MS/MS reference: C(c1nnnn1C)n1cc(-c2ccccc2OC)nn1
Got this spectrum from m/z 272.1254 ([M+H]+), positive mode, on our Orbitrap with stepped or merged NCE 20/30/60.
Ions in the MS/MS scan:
m/z 42.0337|104 69.0445|859 91.0540|192 104.0493|53 117.0572|110 121.0646|45 130.0650|57 131.0490|225 132.0444|175 132.0567|106 143.0366|82 145.0522|161 146.0599|82 147.0678|53 160.0756|172 189.0896|290 201.0896|476 215.0928|1000 216.1133|439 272.1259|186.
